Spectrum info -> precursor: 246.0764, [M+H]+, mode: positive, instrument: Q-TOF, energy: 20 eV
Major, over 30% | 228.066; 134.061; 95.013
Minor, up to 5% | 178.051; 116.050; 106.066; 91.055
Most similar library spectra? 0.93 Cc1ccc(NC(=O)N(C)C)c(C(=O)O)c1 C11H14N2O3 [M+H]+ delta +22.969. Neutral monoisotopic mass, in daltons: 245.0688. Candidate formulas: C5H13ClFN5O3 (+0.1 ppm), C13H11NO4 (+1.3 ppm), C10H12FNO5 (-3.4 ppm), C5H16ClN5O2S (-9.0 ppm); 17 CHNOPSFCl formulas within 10 ppm. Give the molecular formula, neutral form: C13H11NO4. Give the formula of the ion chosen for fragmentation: C13H12NO4+. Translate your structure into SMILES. CN(C(=O)c1ccco1)c1ccccc1C(=O)O.
